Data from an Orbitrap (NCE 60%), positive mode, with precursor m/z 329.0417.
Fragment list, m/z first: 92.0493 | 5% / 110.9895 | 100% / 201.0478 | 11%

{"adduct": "[M+H]+", "neutral_mass": "328.0340", "formula": "C16H12N2O2S2", "groups": "amide; benzene ring; thiophene", "smiles": "O=C(Nc1ccccc1NC(=O)c1cccs1)c1cccs1"}
